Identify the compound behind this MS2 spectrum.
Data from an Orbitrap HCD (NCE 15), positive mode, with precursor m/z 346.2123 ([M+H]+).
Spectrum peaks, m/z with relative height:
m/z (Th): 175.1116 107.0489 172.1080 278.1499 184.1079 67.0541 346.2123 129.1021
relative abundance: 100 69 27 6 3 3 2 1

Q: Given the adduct [M+H]+, what is the neutral mass? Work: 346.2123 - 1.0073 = 345.2050 Da.
15 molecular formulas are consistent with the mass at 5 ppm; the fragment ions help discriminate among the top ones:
C19H27N3O3 -0.6 ppm, 100%
C13H28N7O2P +2.4 ppm, 100%
C12H27N9OS -2.6 ppm, 100%
C12H24FN9O2 +3.8 ppm, 97%
Fragment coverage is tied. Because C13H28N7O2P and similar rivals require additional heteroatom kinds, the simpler C19H27N3O3 is chosen (-0.6 ppm; RDBE 8).
Formulas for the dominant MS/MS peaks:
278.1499 C14H20N3O3+, loss of C5H8
175.1116 C12H15O+, loss of C7H13N3O2
172.1080 C7H14N3O2+, loss of C12H14O
107.0489 C7H7O+, loss of C12H21N3O2
Cleavage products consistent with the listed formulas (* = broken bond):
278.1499 *Oc1ccccc1CNC(=O)N1CC(=O)N(C)C(C)C1
175.1116 *Cc1ccccc1OC1CCCC1
172.1080 *NC(=O)N1CC(=O)N(C)C(C)C1
107.0489 *Cc1ccccc1O*
All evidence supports C19H27N3O3 with the connectivity CC1CN(C(=O)NCc2ccccc2OC2CCCC2)CC(=O)N1C.
